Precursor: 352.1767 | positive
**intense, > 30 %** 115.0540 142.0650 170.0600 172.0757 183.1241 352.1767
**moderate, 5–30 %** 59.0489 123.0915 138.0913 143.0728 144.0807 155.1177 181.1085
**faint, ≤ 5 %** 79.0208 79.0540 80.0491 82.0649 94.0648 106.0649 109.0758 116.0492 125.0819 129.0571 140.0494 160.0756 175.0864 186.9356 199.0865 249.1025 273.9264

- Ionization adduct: [M+H]+
- Formula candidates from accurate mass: C19H21N5O2 (-0.3 ppm), C13H26ClF4N3O (-1.8 ppm), C13H27Cl2N7 (-3.1 ppm), C17H26N3O3P (-5.0 ppm); 20 CHNOPSFCl formulas within 5 ppm
- State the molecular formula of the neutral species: C19H21N5O2
- Proposed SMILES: COCCn1nnc2c1CCN(C(=O)c1cnc3ccccc3c1C)C2
- Which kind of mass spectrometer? Orbitrap ID-X
- Energy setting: merged NCE 20/30/60
